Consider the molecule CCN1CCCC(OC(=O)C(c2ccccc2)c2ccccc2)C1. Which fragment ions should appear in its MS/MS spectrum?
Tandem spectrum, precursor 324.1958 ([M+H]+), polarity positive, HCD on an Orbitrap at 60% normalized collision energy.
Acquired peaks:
**large (> 30 %)** 84.0803 [C5H10N+]	112.1116 [C7H14N+]	167.0851 [C13H11+]
**medium (5–30 %)** 56.0492 [C3H6N+]	58.0648 [C3H8N+]	152.0615	165.0695 [C13H9+]	166.0773 [C13H10+]
**small (≤ 5 %)** 55.0539 [C4H7+]	110.0960 [C7H12N+]	130.1221 [C7H16NO+]
